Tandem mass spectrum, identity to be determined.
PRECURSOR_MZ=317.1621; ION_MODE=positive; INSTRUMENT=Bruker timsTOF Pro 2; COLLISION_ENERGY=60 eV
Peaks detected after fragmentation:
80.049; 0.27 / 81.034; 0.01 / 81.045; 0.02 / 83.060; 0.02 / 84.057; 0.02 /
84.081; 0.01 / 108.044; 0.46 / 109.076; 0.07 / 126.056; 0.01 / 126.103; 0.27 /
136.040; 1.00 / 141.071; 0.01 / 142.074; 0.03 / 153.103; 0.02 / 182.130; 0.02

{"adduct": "[M+H]+", "formula": "C16H20N4O3", "smiles": "CCc1nc(C2CCCN(C(=O)c3ccc(C)[nH]c3=O)C2)no1"}
